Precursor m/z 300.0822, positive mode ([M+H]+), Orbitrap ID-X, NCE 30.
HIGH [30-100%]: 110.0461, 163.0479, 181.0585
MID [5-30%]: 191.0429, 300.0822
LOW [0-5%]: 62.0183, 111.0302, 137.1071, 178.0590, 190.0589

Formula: C10H8F3N7O
Fragments: 163.0479 C6H6F3N2+, 110.0461 C3H4N5+
Smiles: FC(F)(F)Cn1ccc(Cc2nc(-c3ncn[nH]3)no2)n1
